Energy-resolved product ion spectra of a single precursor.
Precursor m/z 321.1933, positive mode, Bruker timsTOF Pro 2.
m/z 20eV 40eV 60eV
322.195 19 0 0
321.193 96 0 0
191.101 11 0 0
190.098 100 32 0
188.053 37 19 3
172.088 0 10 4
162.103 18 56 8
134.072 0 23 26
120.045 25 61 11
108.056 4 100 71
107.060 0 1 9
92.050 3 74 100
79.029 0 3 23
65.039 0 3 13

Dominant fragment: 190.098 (C10H12N3O+) at low energy, 92.050 (C6H6N+) at high energy.
Q: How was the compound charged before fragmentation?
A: [M+H]+
Q: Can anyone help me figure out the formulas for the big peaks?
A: 190.098 C10H12N3O+, 172.088 C10H10N3+, 162.103 C9H12N3+, 134.072 C7H8N3+, 120.045 C7H6NO+, 108.056 C5H6N3+, 92.050 C6H6N+, 79.029 C4H3N2+
Q: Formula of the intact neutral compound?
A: C16H24N4O3
Q: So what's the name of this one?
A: (2R)-4-methyl-2-{[1-(pyrazin-2-yl)piperidin-4-yl]formamido}pentanoic acid
Q: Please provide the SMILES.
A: n1ccncc1N1CCC(C(=O)NC(CC(C)C)C(=O)O)CC1
